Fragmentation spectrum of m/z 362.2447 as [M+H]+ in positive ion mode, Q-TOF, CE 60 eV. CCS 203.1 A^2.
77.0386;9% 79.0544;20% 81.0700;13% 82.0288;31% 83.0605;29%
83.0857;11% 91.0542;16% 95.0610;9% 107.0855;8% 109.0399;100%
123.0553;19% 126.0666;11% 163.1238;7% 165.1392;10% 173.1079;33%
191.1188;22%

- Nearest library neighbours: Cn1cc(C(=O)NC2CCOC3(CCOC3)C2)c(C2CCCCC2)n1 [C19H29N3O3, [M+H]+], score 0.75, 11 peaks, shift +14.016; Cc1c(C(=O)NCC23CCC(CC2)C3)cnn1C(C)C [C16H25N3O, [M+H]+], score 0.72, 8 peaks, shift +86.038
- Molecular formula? C20H31N3O3
- Fragment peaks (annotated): 173.1079 C11H13N2+, 109.0399 C5H5N2O+, 82.0288 C4H4NO+
- Top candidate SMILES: Cn1cc(C(=O)NC2CCOC3(CCOCC3)C2)c(C2CCCCC2)n1
